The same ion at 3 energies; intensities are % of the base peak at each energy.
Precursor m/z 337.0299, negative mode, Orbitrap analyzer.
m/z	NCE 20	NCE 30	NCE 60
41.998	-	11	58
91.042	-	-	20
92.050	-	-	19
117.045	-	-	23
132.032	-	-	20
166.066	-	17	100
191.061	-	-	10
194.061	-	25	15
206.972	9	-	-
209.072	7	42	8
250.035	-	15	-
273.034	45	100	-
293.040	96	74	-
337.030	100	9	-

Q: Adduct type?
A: [M-H]-
Q: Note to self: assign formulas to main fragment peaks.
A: 293.040 C13H10FN2O3S-, 273.034 C13H9N2O3S-, 250.035 C12H9FNO2S-, 117.045 C7H5N2-, 92.050 C6H6N-, 91.042 C6H5N-, 41.998 CNO-
Q: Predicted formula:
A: C14H11FN2O5S
Q: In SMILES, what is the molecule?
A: NC(=O)c1ccccc1NS(=O)(=O)c1ccc(C(=O)O)cc1F
